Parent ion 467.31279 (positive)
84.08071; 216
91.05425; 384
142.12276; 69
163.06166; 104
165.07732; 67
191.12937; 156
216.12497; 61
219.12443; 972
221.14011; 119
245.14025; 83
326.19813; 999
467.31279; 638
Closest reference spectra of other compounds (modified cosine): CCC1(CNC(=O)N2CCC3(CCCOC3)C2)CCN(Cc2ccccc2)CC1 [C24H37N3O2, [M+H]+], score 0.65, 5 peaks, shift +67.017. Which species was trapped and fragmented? [M+H]+. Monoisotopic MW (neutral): 466.3056. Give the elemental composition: C26H38N6O2. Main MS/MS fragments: 326.19813 C18H24N5O+, 219.12443 C11H15N4O+, 191.12937 C10H15N4+, 91.05425 C7H7+, 84.08071 C5H10N+. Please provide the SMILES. CC(C)CNc1nc(N2CCN(CC3CCCOC3)CC2)ncc1C(=O)NCc1ccccc1. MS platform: Orbitrap ID-X, MSn scans merged into one pseudo-MS2. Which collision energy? NCE 20/40/45/60 merged.
